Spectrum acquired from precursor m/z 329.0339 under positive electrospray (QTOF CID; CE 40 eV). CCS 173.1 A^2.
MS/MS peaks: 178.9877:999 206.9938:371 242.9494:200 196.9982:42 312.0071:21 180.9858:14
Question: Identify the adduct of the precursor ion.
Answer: [M+H]+
Question: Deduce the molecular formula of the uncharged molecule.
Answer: C11H12ClF3N2O2S
Question: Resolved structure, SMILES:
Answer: c1(Cl)ccc(S(=O)(=O)N2CCC(N)C2)cc1C(F)(F)F
